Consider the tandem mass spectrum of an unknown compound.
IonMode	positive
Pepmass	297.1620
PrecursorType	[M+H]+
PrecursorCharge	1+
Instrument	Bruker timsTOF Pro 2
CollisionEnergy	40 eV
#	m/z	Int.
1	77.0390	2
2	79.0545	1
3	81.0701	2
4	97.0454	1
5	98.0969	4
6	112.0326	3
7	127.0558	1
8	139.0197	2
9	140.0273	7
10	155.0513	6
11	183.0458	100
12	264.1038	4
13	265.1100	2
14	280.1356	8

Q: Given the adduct [M+H]+, what is the neutral mass? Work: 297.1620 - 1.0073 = 296.1547 Da.
Mass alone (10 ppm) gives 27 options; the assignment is C15H21FN2O3, error +3.7 ppm, RDBE 6.
Fragment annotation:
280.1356 C15H19FNO3+, loss of ammonia (H3N)
183.0458 C9H8FO3+, loss of C6H14N2
155.0513 C8H8FO2+, loss of C7H14N2O
140.0273 C7H5FO2+, loss of C8H17N2O
98.0969 C6H12N+, loss of C9H10FNO3
Portions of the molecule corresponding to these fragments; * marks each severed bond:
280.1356 *CC1CCCCN1C(=O)c1cc(OC)c(OC)cc1F
183.0458 *C(=O)c1cc(OC)c(OC)cc1F
155.0513 *c1cc(OC)c(OC)cc1F
Solution: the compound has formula C15H21FN2O3 and SMILES COc1cc(F)c(C(=O)N2CCCCC2CN)cc1OC.
